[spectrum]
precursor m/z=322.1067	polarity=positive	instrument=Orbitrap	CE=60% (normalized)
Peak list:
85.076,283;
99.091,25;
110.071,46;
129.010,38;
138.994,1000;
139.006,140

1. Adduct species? [M+H]+
2. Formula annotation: C14H16ClN5O2
3. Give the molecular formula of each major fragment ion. 138.994 C7H4ClO+
4. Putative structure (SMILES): c1cccc(Cl)c1C(=O)NCc1nc(OC)nc(N(C)C)n1
